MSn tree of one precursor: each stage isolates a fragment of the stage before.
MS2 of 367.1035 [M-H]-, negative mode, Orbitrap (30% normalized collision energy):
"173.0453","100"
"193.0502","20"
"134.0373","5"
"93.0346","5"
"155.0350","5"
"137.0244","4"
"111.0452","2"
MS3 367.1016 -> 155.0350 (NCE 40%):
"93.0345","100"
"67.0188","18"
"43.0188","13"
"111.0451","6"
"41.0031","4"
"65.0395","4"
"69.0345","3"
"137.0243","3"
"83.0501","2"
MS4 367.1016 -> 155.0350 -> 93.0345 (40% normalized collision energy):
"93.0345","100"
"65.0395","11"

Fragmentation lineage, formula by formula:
C17H19O9- -(C10H12O5)-> C7H7O4- -(CH2O3)-> C6H5O-
Formula	C17H20O9
Class	Organooxygen compounds / Alcohols and polyols
Smiles	COc1cc(C=CC(=O)OC2C(O)CC(O)(C(=O)O)CC2O)ccc1O
Name	4-Feruloylquinic acid
Reported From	Coffea canephora, Coffea arabica
